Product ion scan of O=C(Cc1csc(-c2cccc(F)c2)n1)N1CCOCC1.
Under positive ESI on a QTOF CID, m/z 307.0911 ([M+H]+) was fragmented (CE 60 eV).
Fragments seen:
Large [> 30 %]: 70.995; 122.041; 88.076 [C4H10NO+]
Medium [5–30 %]: 192.028 [C10H7FNS+]; 70.065 [C4H8N+]; 193.035 [C10H8FNS+]
Small [≤ 5 %]: 95.029 [C6H4F+]
CCS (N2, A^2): 169.9
